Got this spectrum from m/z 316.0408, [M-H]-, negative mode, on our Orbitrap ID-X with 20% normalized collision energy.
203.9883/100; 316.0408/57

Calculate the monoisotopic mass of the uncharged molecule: 317.0489. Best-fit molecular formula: C13H16ClNO4S. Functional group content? carboxylic acid, sulfonamide, benzene ring, aryl chloride. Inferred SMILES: Cc1cc(Cl)ccc1S(=O)(=O)NCC1(C(=O)O)CCC1.
